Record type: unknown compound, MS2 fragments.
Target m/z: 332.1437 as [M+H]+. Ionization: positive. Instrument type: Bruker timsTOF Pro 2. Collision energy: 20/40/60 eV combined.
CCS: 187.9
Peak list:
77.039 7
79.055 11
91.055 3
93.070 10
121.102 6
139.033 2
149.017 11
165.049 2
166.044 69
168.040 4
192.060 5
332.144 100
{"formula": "C17H21N3O2S", "smiles": "Cc1csc2ncnc(NC3CC4(CCC(C(=O)O)CC4)C3)c12"}
